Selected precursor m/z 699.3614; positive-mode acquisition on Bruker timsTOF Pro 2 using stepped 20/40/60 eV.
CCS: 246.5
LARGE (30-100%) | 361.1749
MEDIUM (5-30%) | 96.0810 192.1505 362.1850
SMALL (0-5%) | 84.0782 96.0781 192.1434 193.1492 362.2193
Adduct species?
[2M+Na]+
From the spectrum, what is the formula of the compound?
C18H22N6O
Annotated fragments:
361.1749 C18H22N6NaO+, 192.1505 C11H18N3+, 96.0810 C6H10N+
Identify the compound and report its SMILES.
Cc1cc(C)n(CC2CCCN2Cc2nc(-c3ccccn3)no2)n1
